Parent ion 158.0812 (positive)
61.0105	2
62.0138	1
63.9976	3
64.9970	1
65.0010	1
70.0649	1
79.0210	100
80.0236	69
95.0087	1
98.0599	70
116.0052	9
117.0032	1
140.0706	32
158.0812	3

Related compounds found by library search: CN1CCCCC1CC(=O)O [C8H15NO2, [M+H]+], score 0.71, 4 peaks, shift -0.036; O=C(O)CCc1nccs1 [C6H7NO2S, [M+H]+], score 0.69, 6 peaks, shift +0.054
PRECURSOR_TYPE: [M+H]+
Possible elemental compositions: C7H11NO3 (+0.2 ppm)
Elemental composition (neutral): C7H11NO3
Which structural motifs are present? carboxylic acid, lactam
Top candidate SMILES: C1CCN(CCC(=O)O)C1=O
Instrument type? Orbitrap ID-X
Which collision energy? NCE 20
